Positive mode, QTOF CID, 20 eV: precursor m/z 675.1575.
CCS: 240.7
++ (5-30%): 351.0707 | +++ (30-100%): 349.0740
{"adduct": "[2M+Na]+", "formula": "C16H14N4O2S"}
